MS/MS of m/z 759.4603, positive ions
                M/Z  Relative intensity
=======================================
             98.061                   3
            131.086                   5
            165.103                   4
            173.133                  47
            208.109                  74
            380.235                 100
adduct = [2M+H]+
neutral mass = 379.2260
formula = C23H29N3O2
fragments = 380.235 C23H30N3O2+; 208.109 C10H14N3O2+; 173.133 C13H17+; 165.103 C9H13N2O+; 131.086 C10H11+
smiles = CC(C)c1ccc2c(c1)C(NC(=O)c1c[nH]c(C(=O)N3CCCC3)c1)CCC2
instrument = Bruker timsTOF Pro 2
collision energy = 20/40/60 eV combined
ccs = 282.6
